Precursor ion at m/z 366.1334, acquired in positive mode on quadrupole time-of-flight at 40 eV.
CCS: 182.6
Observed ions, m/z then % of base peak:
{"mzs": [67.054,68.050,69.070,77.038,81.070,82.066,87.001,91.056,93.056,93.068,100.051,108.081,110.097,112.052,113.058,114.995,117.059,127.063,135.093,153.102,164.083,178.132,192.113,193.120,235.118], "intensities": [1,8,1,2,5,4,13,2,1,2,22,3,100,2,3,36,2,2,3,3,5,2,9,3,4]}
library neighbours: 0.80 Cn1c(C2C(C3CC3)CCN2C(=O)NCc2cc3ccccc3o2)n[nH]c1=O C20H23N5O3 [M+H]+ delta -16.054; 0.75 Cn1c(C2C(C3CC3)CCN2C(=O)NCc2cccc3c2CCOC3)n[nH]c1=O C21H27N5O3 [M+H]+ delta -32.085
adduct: [M+H]+
formula: C16H20ClN5O3
rdbe: 9
smiles: Cn1c(C2C(C3CC3)CCN2C(=O)NCc2ccc(Cl)o2)n[nH]c1=O
